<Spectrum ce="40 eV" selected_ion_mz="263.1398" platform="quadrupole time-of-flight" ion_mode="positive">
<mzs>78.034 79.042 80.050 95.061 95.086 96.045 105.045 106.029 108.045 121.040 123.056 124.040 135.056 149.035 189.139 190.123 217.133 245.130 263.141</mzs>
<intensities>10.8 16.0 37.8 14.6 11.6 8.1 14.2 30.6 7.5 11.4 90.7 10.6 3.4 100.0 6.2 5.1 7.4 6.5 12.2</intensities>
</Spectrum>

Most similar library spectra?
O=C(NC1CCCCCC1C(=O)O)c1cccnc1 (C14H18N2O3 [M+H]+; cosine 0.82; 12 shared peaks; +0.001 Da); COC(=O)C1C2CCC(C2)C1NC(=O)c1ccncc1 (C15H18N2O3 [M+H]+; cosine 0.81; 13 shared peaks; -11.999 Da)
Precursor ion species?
[M+H]+
Possible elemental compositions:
C14H18N2O3 (+3.0 ppm), C7H15FN8O2 (+8.9 ppm), C11H22N2O3S (-9.9 ppm); 14 CHNOPSFCl formulas within 10 ppm
Chemical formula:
C14H18N2O3
Assign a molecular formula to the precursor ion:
C14H19N2O3+
Structure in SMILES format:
O=C(NC1CCCCCC1C(=O)O)c1ccncc1
